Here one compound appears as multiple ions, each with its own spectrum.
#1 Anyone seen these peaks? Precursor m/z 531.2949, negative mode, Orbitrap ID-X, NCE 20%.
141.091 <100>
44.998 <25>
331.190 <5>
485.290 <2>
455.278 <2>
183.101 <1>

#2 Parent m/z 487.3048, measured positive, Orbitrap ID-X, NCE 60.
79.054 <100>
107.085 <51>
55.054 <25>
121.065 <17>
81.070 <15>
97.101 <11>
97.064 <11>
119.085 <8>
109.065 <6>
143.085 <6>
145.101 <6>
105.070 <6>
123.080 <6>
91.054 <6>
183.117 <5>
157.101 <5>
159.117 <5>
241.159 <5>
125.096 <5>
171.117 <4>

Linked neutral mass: 486.2967 from 531.2949 as [M+HCOO]-, 486.2975 from 487.3048 as [M+H]+
- Empirical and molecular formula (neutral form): C29H42O6
- Interpreted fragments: from the [M+H]+ precursor, 121.065 C8H9O+, 107.085 C8H11+, 81.070 C6H9+, 79.054 C6H7+, 55.054 C4H7+
- What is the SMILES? CC12CCC(=O)C=C1CCC1C2C(O)CC2(C)C1CCC2(O)C(=O)COC(=O)CCC1CCCC1
- Molecule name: Hydrocortisone cypionate
